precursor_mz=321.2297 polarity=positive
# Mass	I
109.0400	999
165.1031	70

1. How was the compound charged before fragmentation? [M+H]+
2. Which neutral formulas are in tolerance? C17H28N4O2 (+3.7 ppm), C17H36OS2 (+5.2 ppm), C12H26F2N8 (-7.6 ppm); 12 CHNOPSFCl formulas within 10 ppm
3. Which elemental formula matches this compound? C17H28N4O2
4. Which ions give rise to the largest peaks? 165.1031 C9H13N2O+, 109.0400 C5H5N2O+
5. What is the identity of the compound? 9-(1-tert-butyl-3-methyl-1H-pyrazole-4-carbonyl)-6-methyl-2-oxa-6,9-diazaspiro[4.5]decane
6. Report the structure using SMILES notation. Cc1nn(C(C)(C)C)cc1C(=O)N1CCN(C)C2(CCOC2)C1
7. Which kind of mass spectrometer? Bruker timsTOF Pro 2
8. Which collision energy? 40 eV
